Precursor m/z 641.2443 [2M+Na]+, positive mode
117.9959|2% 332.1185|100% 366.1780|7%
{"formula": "C18H16FN3O", "instrument": "Bruker timsTOF Pro 2", "collision_energy": "20 eV", "ccs": "238.1"}
